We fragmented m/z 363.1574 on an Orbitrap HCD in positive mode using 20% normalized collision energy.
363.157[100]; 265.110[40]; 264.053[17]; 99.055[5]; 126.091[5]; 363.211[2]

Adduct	[M+H]+
Formula	C18H23ClN4O2
Name	3-chloro-N-[(5-ethyl-1,3,4-oxadiazol-2-yl)methyl]-4-(2-methylpiperidine-1-carbonyl)aniline
Smiles	CCc1nnc(CNc2ccc(C(=O)N3CCCCC3C)c(Cl)c2)o1
